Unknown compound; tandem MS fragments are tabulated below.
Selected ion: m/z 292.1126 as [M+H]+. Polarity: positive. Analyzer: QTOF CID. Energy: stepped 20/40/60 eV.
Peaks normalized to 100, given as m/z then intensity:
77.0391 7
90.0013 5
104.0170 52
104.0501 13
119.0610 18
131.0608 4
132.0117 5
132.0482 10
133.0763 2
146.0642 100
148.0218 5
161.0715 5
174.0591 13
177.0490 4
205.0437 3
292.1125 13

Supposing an [M+H]+ ion, M works out to 292.1126 - 1.0073 = 291.1053 Da.
Candidate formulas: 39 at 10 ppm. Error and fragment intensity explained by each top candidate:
C11H18FN3O3S +0.1 ppm, 91%
C12H22NO3PS -1.6 ppm, 83%
C6H19ClFN7OS +3.1 ppm, 88%
C14H17N3O2S +4.0 ppm, 100%
C11H21N3O2S2 -7.5 ppm, 78%
Top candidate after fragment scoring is C14H17N3O2S at +4.0 ppm with RDBE 8.
MS2 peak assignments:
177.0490 C9H9N2S+, loss of C5H9NO2
161.0715 C9H9N2O+, loss of C5H9NOS
146.0642 C6H12NOS+, loss of C8H6N2O
132.0482 C5H10NOS+, loss of C9H8N2O
131.0608 C8H7N2+, loss of C6H11NO2S
119.0610 C7H7N2+, loss of C7H11NO2S
104.0170 C3H6NOS+, loss of C11H12N2O
90.0013 C2H4NOS+, loss of C12H14N2O
77.0391 C6H5+, loss of C8H13N3O2S; phenyl
These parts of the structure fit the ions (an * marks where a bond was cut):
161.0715 *Cc1nc(-c2ccccc2)no1
146.0642 *CSCC(=O)NC(C)C
132.0482 *SCC(=O)NC(C)C
104.0170 *CSCC(=O)N*
Spectrum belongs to 2-{[(3-phenyl-1,2,4-oxadiazol-5-yl)methyl]sulfanyl}-N-(propan-2-yl)acetamide (C14H17N3O2S); structure given as CC(C)NC(=O)CSCc1nc(-c2ccccc2)no1.
